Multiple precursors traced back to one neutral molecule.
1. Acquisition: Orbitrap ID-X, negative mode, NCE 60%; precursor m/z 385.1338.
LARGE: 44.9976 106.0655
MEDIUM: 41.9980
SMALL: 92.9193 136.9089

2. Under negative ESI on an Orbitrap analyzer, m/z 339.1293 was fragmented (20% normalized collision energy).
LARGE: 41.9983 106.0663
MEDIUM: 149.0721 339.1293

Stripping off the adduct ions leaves 340.1356 from 385.1338 as [M+HCOO]-; 340.1366 from 339.1293 as [M-H]-.
Neutral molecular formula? C18H20N4OS
Which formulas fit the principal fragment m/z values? from the [M-H]- precursor, 149.0721 C8H9N2O-, 106.0663 C7H8N-, 41.9983 CNO-
Identify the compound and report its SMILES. n1(C)cc(-c2cccs2)nc1CCNC(=O)Nc1ccccc1C
